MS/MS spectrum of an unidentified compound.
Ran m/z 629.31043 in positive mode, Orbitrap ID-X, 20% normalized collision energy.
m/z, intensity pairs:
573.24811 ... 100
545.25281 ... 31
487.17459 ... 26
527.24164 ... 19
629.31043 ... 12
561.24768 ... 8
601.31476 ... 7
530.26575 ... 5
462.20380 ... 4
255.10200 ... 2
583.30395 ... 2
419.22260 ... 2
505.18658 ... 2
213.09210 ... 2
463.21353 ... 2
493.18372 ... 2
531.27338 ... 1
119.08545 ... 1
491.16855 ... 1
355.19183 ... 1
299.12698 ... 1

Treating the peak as [M+H]+ leaves a neutral of 629.31043 - 1.0073 = 628.3032 Da.
Considering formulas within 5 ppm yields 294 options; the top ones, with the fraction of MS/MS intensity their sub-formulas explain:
C34H48F4O2S2 -0.1 ppm, 98%
C36H46F2O5S -0.4 ppm, 98%
C38H44O8 -0.7 ppm, 97%
Result: C38H44O8 (-0.7 ppm, RDBE 17). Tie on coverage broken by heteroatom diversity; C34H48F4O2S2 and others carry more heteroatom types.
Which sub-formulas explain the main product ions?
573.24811 C34H37O8+, loss of butene (C4H8)
561.24768 C33H37O8+, loss of isoprene (C5H8)
545.25281 C33H37O7+, loss of C5H8O
527.24164 C33H35O6+, loss of C5H10O2
487.17459 C29H27O7+, loss of C9H18O
The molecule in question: Gambogellic Acid (C38H44O8), SMILES C=C(C)C1CCC2(C)CC1c1c(O)c3c(c(CC=C(C)C)c1O2)OC12C(=CC4CC1C(C)(C)OC2(CC=C(C)C(=O)O)C4=O)C3=O.
Compound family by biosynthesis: Terpenoids / Meroterpenoids
